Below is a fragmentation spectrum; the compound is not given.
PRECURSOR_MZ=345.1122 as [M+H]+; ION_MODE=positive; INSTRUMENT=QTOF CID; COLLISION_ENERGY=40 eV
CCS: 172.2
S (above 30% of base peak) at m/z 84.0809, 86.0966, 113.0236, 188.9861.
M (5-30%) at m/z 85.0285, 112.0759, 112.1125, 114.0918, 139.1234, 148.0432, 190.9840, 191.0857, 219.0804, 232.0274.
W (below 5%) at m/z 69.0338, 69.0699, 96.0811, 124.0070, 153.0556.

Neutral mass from [M+H]+: 345.1122 - 1.0073 = 344.1049 Da.
At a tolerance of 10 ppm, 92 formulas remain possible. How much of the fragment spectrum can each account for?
C10H16F4N6OS +2.0 ppm, 95%
C14H20N2O6S +2.1 ppm, 95%
C8H19ClFN8O2P +2.4 ppm, 72%
C17H17ClN4O2 +2.7 ppm, 76%
C12H22F2N2O3S2 +2.7 ppm, 96%
Parsimony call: C14H20N2O6S (+2.1 ppm, RDBE 6) beats C12H22F2N2O3S2, which covers the fragments equally but needs more heteroatom kinds.
Explaining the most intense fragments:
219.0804 C8H15N2O3S+, loss of C6H6O3
191.0857 C7H15N2O2S+, loss of C7H6O4
188.9861 C6H5O5S+, loss of C8H16N2O
148.0432 C5H10NO2S+, loss of C9H11NO4
113.0236 C5H5O3+, loss of C9H16N2O3S
86.0966 C5H12N+, loss of C9H9NO6S
84.0809 C5H10N+, loss of C9H11NO6S; tetrahydropyridinium (piperidine type)
Our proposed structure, O=C(C(C)NS(=O)(=O)c1ccc(C(=O)OC)o1)N1CCCCC1, matches the formula C14H20N2O6S.
